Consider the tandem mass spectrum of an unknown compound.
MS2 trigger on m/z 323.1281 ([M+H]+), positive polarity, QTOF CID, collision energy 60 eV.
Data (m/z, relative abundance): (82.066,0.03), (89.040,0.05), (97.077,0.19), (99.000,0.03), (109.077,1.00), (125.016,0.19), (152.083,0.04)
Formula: C15H19ClN4O2
Smiles: COc1cc(Cl)ccc1CNC(=O)NCc1cnn(C)c1C
